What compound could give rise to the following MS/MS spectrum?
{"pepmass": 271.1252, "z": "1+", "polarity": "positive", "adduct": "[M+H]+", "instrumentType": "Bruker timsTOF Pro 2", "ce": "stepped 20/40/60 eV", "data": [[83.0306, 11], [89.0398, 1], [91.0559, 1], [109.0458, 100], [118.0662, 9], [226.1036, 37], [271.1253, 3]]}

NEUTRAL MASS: 270.1168
PRECURSOR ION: C16H16FN2O+
FRAGMENTS: 226.1036 C15H13FN+; 109.0458 C7H6F+
NEUTRAL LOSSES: CH3NO (formamide (or NH3 + CO)) to 226.1036
DIAGNOSTIC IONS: 109.0458 = fluorobenzyl
FORMULA: C16H15FN2O
RDBE: 10
GROUPS: amide, aniline nitrogen, benzene ring, aryl fluoride
NAME: (2S)-1-[(4-fluorophenyl)methyl]-2,3-dihydro-1H-indole-2-carboxamide
SMILES: NC(=O)C1Cc2ccccc2N1Cc1ccc(F)cc1
